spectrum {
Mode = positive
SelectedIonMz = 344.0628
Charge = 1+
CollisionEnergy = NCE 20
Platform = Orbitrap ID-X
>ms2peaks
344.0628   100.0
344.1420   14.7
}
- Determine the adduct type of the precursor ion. [M+H]+
- Which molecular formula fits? C14H15ClFN3O2S
